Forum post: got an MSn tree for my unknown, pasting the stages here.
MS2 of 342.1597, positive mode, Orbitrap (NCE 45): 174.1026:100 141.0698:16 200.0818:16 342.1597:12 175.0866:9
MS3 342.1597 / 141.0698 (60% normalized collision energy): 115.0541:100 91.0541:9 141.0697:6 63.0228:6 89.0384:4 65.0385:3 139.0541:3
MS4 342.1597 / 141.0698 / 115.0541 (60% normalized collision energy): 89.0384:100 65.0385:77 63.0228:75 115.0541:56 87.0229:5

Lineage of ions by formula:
C22H20N3O+, minus C11H11N3O gives C11H9+, minus C2H2 gives C9H7+
What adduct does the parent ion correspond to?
[M+H]+
Suggest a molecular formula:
C22H19N3O
Propose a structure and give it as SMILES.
Cc1nc2ccc(NC(=O)Cc3cccc4ccccc34)cc2nc1C
